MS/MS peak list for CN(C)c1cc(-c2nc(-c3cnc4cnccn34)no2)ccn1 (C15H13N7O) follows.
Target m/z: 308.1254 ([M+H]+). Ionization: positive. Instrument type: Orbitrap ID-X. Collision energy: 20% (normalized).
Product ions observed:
149.071 999
308.126 675
122.083 602
154.073 183
161.045 64
121.076 50
150.078 29
